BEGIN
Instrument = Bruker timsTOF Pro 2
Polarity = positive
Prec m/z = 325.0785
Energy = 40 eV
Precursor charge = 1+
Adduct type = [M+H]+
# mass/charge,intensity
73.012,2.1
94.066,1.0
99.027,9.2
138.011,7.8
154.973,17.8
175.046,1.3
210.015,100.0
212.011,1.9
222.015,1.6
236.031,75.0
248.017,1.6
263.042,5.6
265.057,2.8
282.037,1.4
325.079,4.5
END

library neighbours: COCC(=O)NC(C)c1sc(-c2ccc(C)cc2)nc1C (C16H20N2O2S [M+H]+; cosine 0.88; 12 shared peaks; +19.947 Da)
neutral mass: 324.0699
candidate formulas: C10H17N2O8P (-3.2 ppm), C15H17ClN2O2S (+4.0 ppm), C14H19Cl2FO3 (+5.2 ppm); 93 CHNOPSFCl formulas within 10 ppm
formula: C15H17ClN2O2S
smiles: COCC(=O)NC(C)c1sc(-c2ccc(Cl)cc2)nc1C
